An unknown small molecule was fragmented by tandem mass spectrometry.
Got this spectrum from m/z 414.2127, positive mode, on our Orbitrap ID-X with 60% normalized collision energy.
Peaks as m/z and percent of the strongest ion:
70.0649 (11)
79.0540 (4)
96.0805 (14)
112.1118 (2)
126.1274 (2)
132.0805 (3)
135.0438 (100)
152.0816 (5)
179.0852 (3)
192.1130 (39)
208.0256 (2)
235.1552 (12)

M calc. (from [M+H]+): 414.2127 - 1.0073 = 413.2054 Da
42 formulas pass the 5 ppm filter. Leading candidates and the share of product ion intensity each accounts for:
C16H28ClN9O2 -0.1 ppm, 98%
C15H28N9O3P +0.4 ppm, 98%
C21H27N5O4 -2.1 ppm, 99%
C19H26F3N5O2 +3.8 ppm, 98%
The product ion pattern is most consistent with C21H27N5O4 (mass error -2.1 ppm, RDBE 11).
Assign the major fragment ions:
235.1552 C12H19N4O+, loss of C9H9NO3
192.1130 C10H14N3O+, loss of C11H14N2O3
152.0816 C7H10N3O+, loss of C14H18N2O3
135.0438 C8H7O2+, loss of C13H21N5O2; methylenedioxybenzyl or methoxybenzoyl
132.0805 C9H10N+, loss of C12H18N4O4
96.0805 C6H10N+, loss of C15H18N4O4
79.0540 C6H7+, loss of C15H21N5O4
70.0649 C4H8N+, loss of C17H20N4O4
Suggested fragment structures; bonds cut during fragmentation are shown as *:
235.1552 *CN1CCC(c2nn(C)c(=O)n2C2CC2)CC1
152.0816 *C(*)c1nn(C)c(=O)n1C1CC1
135.0438 *Cc1ccc2c(c1)OCO2
96.0805 *CN1CCC(*)CC1
All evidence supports C21H27N5O4 with the connectivity Cn1nc(C2CCN(CC(=O)NCc3ccc4c(c3)OCO4)CC2)n(C2CC2)c1=O.
